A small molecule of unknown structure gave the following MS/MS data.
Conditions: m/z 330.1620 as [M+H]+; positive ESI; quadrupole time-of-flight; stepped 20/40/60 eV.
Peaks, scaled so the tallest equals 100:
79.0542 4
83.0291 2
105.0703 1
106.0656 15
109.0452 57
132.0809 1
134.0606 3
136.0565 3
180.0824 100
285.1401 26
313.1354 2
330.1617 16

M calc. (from [M+H]+): 330.1620 - 1.0073 = 329.1547 Da
43 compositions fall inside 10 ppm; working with C18H20FN3O2 (+2.3 ppm; RDBE 10).
Fragment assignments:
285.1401 C17H18FN2O+, loss of formamide (or NH3 + CO) (CH3NO)
180.0824 C10H11FNO+, loss of C8H10N2O
109.0452 C7H6F+, loss of C11H15N3O2; fluorobenzyl
106.0656 C7H8N+, loss of C11H13FN2O2
79.0542 C6H7+, loss of C12H14FN3O2
All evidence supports C18H20FN3O2 with the connectivity NC(=O)C(NCCNC(=O)Cc1cccc(F)c1)c1ccccc1.
